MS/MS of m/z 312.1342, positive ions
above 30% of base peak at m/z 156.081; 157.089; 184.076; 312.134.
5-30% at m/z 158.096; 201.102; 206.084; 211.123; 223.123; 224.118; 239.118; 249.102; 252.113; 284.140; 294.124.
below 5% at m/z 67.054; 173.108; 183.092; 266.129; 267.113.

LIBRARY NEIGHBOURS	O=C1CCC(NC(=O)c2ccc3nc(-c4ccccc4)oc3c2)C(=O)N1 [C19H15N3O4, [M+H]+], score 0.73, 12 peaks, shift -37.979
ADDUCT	[M+H]+
FORMULA	C17H17N3O3
FRAGMENTS	184.076 C12H10NO+; 157.089 C11H11N+; 156.081 C11H10N+
RDBE	11
GROUPS	amide, imide, benzene ring, pyridine
SMILES	Cc1ccc2nc(C)cc(C(=O)NC3CCC(=O)NC3=O)c2c1
INSTRUMENT	Orbitrap ID-X
COLLISION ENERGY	NCE 20/45/60 merged
